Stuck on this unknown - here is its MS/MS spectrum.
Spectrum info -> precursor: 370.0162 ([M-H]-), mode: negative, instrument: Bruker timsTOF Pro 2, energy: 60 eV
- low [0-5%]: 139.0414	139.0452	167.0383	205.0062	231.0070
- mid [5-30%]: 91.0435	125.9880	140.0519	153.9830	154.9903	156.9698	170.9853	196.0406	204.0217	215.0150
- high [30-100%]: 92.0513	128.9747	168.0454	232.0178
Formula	C15H14ClNO6S
Name	2-(4-chloro-2,5-dimethoxybenzenesulfonamido)benzoic acid
Smiles	COc1cc(S(=O)(=O)Nc2ccccc2C(=O)O)c(OC)cc1Cl
